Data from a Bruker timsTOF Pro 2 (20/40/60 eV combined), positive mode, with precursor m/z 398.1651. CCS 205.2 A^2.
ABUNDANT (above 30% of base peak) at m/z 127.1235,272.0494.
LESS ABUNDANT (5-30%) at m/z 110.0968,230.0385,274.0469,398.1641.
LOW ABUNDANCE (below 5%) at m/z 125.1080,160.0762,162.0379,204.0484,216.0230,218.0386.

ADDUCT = [M+H]+
FORMULA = C20H23N5O2S
SMILES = O=C1CCc2cc(-c3csc(NC(=O)N4CCC5CNCC5C4)n3)ccc2N1
